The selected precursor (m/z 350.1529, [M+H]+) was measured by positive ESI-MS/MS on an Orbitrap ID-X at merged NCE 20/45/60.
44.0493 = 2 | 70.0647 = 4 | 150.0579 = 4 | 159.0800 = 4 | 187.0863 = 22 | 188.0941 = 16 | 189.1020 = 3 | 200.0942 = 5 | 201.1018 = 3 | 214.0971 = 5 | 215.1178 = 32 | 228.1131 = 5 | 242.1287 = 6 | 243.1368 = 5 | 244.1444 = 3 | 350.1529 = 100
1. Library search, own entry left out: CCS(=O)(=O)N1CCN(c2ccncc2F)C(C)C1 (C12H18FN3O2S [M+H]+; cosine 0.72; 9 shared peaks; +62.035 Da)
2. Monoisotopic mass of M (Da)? 349.1460
3. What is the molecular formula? C17H23N3O3S
4. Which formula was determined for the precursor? C17H24N3O3S+
5. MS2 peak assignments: 242.1287 C14H16N3O+; 228.1131 C13H14N3O+; 215.1178 C13H15N2O+; 188.0941 C11H12N2O+; 187.0863 C11H11N2O+
6. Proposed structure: CCCS(=O)(=O)N1CCCn2nc(-c3cccc(OC)c3)cc2C1
7. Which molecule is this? 2-(3-METHOXYPHENYL)-5-(PROPANE-1-SULFONYL)-4H,5H,6H,7H,8H-PYRAZOLO[1,5-A][1,4]DIAZEPINE
